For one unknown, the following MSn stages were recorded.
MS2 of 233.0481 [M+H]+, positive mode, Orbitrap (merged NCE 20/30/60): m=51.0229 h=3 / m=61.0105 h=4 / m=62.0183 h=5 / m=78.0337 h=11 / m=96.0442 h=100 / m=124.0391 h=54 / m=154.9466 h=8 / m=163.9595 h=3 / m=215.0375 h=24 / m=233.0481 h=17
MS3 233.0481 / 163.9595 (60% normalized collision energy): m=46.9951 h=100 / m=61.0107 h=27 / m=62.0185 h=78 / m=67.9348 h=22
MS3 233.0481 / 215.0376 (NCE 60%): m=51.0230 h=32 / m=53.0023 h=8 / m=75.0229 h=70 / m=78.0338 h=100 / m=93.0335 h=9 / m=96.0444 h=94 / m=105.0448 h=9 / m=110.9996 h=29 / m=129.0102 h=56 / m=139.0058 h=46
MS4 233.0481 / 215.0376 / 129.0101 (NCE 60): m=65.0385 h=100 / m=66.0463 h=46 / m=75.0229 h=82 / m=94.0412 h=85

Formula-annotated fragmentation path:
C12H10ClN2O+, minus H2O gives C12H8ClN2+
Question: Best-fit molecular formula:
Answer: C12H9ClN2O
Question: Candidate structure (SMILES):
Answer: O=C(Nc1cccc(Cl)c1)c1ccccn1
Question: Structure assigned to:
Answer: 2-picolinic-acid 3-chloroaniline
